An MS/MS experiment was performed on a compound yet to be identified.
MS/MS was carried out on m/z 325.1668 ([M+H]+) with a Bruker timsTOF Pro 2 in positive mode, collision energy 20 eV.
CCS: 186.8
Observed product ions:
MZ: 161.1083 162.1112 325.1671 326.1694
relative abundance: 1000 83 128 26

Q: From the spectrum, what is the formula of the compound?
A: C18H20N4O2
Q: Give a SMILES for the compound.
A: Cc1cc(-c2nnc(CN3CCC(c4cccnc4)C3)o2)c(C)o1
